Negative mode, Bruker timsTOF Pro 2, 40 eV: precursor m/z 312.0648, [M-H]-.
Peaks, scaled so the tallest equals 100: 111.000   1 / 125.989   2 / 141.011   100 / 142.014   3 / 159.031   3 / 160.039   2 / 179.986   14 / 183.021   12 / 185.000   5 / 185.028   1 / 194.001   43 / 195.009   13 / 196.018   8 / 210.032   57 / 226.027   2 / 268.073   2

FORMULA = C14H16ClNO5
SMILES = COc1cc(C(=O)N2CCOCC2CC(=O)O)ccc1Cl
NAME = 2-[4-(4-chloro-3-methoxybenzoyl)morpholin-3-yl]acetic acid
